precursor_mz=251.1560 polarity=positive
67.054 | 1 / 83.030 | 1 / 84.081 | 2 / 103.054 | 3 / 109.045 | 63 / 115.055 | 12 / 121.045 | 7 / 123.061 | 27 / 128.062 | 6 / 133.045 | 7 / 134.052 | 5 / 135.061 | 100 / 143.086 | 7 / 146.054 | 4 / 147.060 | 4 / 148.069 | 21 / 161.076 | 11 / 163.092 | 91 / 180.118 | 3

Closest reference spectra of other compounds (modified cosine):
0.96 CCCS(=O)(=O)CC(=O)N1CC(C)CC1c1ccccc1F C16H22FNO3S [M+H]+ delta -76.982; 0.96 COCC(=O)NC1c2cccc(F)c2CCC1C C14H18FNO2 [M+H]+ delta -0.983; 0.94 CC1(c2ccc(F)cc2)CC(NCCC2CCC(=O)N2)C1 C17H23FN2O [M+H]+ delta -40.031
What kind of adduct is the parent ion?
[M+H]+
Determine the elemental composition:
C14H19FN2O
Major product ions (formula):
163.092 C11H12F+, 161.076 C11H10F+, 148.069 C10H9F+, 135.061 C9H8F+, 133.045 C9H6F+, 123.061 C8H8F+, 115.055 C9H7+, 109.045 C7H6F+
Write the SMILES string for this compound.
CC1CC(c2ccccc2F)N(C(=O)CCN)C1
MS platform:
Bruker timsTOF Pro 2
Which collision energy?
40 eV
CCS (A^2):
156.9
